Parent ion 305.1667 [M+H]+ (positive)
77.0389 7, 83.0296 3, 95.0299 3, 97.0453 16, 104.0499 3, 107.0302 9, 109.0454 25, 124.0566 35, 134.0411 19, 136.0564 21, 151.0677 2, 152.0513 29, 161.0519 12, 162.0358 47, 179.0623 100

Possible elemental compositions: C19H25ClO (+0.1 ppm), C10H21FN8S (+0.1 ppm), C17H21FN2O2 (+2.4 ppm), C14H25ClF4 (+4.4 ppm), C14H25FN2O2S (-8.7 ppm); 23 CHNOPSFCl formulas within 10 ppm
Proposed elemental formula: C17H21FN2O2
Which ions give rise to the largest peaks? 179.0623 C9H8FN2O+, 162.0358 C9H5FNO+, 109.0454 C7H6F+
RDBE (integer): 8
Which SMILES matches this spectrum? Cc1cc2c(=O)n(CC(O)CC3CCCC3)cnc2cc1F
Instrument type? Bruker timsTOF Pro 2
Which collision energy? 60 eV
CCS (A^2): 176.0
